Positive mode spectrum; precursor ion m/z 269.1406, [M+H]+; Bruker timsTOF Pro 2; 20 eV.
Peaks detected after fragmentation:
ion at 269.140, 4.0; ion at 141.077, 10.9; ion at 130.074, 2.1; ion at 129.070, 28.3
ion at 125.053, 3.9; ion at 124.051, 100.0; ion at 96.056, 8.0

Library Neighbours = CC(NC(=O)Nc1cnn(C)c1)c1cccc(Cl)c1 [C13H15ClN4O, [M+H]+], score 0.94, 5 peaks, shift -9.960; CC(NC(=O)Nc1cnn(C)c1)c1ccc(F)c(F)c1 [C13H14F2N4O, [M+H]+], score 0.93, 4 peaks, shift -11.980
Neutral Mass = 268.1324
Formula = C15H16N4O
Precursor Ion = C15H17N4O+
Fragments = 141.077 C5H9N4O+, 129.070 C10H9+, 124.051 C5H6N3O+
Groups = amide, benzene ring, pyrrolidine
Smiles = O=C(CCc1nnc[nH]1)N1C2CCC1c1ccccc12
